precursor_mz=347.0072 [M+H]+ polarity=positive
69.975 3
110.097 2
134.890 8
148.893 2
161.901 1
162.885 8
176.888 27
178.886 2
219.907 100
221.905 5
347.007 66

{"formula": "C12H15BrN2O3S", "fragments": "219.907 C5H3BrNO2S+, 176.888 C3BrNOS+, 162.885 C3BrOS+", "smiles": "COc1nsc(C(=O)N2CCCC3COCC32)c1Br", "name": "rac-5-[(4aR,7aS)-octahydrofuro[3,4-b]pyridine-1-carbonyl]-4-bromo-3-methoxy-1,2-thiazole", "instrument": "Bruker timsTOF Pro 2", "collision_energy": "20/40/60 eV combined", "ccs": "164.2"}
